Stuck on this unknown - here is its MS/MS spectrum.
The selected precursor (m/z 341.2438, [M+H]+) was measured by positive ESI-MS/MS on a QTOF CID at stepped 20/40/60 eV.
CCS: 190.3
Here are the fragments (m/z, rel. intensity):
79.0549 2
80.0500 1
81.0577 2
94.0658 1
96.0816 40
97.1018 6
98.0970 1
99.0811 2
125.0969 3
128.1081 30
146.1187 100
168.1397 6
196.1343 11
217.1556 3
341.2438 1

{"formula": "C18H32N2O4", "name": "2-cyclohexyl-N-{1-[4-hydroxy-4-(methoxymethyl)piperidin-1-yl]-1-oxopropan-2-yl}acetamide", "smiles": "COCC1(O)CCN(C(=O)C(C)NC(=O)CC2CCCCC2)CC1"}
